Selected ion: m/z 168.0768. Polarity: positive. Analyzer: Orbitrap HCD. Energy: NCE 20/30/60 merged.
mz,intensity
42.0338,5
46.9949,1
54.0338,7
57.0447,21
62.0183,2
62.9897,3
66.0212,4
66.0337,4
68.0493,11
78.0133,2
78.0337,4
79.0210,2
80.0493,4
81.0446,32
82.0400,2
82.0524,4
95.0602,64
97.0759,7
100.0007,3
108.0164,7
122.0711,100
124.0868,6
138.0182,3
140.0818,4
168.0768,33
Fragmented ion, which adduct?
[M+H]+
Neutral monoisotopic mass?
167.0695
Identify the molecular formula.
C7H9N3O2
Major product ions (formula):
140.0818 C6H10N3O+, 124.0868 C6H10N3+, 122.0711 C6H8N3+, 95.0602 C5H7N2+, 81.0446 C4H5N2+, 78.0337 C5H4N+
Q: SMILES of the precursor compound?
CNc1nc(C)cc(C(=O)O)n1
